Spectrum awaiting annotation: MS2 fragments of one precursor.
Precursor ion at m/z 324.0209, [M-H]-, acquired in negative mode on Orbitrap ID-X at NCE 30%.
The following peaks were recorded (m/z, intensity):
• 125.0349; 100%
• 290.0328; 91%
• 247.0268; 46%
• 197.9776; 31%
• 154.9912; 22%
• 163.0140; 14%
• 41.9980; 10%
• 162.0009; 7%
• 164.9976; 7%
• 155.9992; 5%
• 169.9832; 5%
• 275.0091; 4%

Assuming [M-H]-, what neutral mass results? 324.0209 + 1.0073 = 325.0282 Da.
We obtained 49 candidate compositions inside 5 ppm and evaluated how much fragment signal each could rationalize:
C12H12N3O4PS -1.3 ppm, 100%
C13H12ClN3O3S -1.9 ppm, 100%
C8H9F2N5O5S -3.3 ppm, 100%
Explained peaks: C13H12ClN3O3S ties C12H12N3O4PS. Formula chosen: C13H12ClN3O3S (-1.9 ppm, RDBE 9).
Product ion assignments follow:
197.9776 C8H5ClNOS-, loss of C5H6N2O2
169.9832 C7H5ClNS-, loss of C6H6N2O3
162.0009 C8H4NOS-, loss of C5H7ClN2O2
125.0349 C5H5N2O2-, loss of C8H6ClNOS
41.9980 CNO-, loss of C12H11ClN2O2S; cyanate
In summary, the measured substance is c1cc(NC(=O)CSCc2cc(=O)[nH]c(=O)[nH]2)ccc1Cl, of composition C13H12ClN3O3S.
